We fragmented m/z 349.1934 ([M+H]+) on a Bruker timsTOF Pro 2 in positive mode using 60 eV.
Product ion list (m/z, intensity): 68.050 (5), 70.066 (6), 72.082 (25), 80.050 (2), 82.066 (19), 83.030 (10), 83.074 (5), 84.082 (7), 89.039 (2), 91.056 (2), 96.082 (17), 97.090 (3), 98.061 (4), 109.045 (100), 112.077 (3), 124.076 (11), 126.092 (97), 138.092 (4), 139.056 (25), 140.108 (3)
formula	C19H25FN2O3
smiles	Cc1ccc(F)cc1OCC(=O)N1CCC(C(=O)N2CCCC2)CC1
